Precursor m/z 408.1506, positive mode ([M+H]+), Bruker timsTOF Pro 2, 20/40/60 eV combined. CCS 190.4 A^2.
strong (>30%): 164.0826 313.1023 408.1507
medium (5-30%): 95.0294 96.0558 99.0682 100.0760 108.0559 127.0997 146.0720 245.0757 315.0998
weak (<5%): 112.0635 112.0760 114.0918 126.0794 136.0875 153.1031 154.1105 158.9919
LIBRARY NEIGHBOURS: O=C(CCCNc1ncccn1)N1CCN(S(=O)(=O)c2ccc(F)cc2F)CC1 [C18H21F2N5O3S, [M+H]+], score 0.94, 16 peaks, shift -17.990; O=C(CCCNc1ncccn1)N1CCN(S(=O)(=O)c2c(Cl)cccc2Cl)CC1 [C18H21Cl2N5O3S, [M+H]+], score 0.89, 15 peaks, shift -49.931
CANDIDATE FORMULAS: C19H28Cl2FNO3 (+0.7 ppm), C18H22FN5O3S (+1.4 ppm), C11H30N5O5PS2 (+1.8 ppm), C15H21ClF3N7O (-3.7 ppm), C12H22ClF4N7O2 (-6.5 ppm); 145 CHNOPSFCl formulas within 10 ppm
FORMULA: C18H22FN5O3S
FRAGMENTS: 313.1023 C14H18FN2O3S+; 108.0559 C5H6N3+; 100.0760 C5H10NO+; 96.0558 C4H6N3+; 95.0294 C6H4F+
GROUPS: amide, sulfonamide, benzene ring, piperazine, pyrimidine, aryl fluoride
NAME: 1-[4-(3-fluorobenzenesulfonyl)piperazin-1-yl]-4-[(pyrimidin-2-yl)amino]butan-1-one
SMILES: O=C(CCCNc1ncccn1)N1CCN(S(=O)(=O)c2cccc(F)c2)CC1
